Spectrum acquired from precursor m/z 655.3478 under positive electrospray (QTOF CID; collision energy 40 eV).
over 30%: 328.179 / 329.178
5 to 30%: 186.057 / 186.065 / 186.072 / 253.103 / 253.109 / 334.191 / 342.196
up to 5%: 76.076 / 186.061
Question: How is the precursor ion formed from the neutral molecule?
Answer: [2M+H]+
Question: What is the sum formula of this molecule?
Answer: C17H21N5O2
Question: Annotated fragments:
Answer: 253.109 C14H13N4O+; 186.065 C10H8N3O+
Question: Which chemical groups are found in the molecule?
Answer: amide, tertiary amine, benzene ring, morpholine, pyrrolidine
Question: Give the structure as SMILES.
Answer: Cc1cc(C(=O)N2CC3OCCN(C)C3C2)ccc1-n1cncn1
